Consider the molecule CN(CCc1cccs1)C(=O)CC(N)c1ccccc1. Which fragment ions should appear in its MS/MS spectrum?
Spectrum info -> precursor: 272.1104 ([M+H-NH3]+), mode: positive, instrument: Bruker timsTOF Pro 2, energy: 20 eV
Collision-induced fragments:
86.060 : 157
91.055 : 232
97.011 : 22
105.070 : 193
111.027 : 632
131.050 : 179
140.053 : 1000
142.069 : 40
152.050 : 22
168.048 : 902
169.056 : 23
187.058 : 172
199.059 : 53
230.101 : 245
272.110 : 815
Collision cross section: 158.1
